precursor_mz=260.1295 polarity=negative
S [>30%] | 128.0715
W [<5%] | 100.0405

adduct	[M-H]-
candidate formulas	C15H19NO3 (+1.1 ppm), C8H19N7OS (-1.5 ppm), C8H16FN7O2 (+7.0 ppm), C13H16FN5 (-8.4 ppm); 9 CHNOPSFCl formulas within 10 ppm
formula	C15H19NO3
fragments	128.0715 C6H10NO2-
groups	carboxylic acid, amide, benzene ring
name	2-[N-cyclobutyl-2-(4-methylphenyl)acetamido]acetic acid
smiles	Cc1ccc(CC(=O)N(CC(=O)O)C2CCC2)cc1
instrument	Bruker timsTOF Pro 2
collision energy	20 eV
ccs	169.1
